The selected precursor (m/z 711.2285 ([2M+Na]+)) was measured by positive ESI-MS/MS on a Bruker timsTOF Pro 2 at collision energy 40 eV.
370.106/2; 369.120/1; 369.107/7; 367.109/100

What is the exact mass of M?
344.1195
What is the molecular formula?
C18H20N2O3S
